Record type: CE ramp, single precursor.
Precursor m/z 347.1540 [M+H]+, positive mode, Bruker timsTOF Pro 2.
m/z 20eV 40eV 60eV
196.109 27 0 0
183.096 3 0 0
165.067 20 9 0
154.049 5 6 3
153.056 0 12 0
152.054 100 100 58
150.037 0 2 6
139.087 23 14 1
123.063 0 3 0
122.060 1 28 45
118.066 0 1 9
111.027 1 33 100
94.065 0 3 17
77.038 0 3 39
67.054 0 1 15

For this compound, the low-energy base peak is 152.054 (C8H10NS+) and the high-energy base peak is 111.027 (C6H7S+).
Assign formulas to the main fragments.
196.109 C9H14N3O2+, 165.067 C8H9N2O2+, 152.054 C8H10NS+, 139.087 C7H11N2O+, 122.060 C7H8NO+, 111.027 C6H7S+, 94.065 C6H8N+, 77.038 C6H5+
Elemental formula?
C17H22N4O2S
SMILES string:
COc1cccc(CNC(=O)N(C)C2CCCc3nc(C)sc32)n1
